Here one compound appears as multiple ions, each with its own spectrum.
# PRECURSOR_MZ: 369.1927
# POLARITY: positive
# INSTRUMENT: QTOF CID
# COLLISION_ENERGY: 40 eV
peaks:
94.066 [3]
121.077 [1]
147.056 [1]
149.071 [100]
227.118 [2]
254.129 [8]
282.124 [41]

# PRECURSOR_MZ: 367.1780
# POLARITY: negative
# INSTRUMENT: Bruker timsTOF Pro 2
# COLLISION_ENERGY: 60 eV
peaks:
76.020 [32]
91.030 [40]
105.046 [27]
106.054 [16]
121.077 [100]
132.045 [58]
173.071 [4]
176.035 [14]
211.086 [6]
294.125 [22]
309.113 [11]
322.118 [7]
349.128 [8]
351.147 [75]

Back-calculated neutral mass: 368.1854 from 369.1927 as [M+H]+, 368.1853 from 367.1780 as [M-H]-.
formula	C20H24N4O3
fragments	from the [M+H]+ precursor, 282.124 C16H16N3O2+; 254.129 C15H16N3O+; 149.071 C8H9N2O+
smiles	Cc1ccc(NC(=O)c2ccc(N(C)C)nc2)cc1C(=O)N1CCOCC1
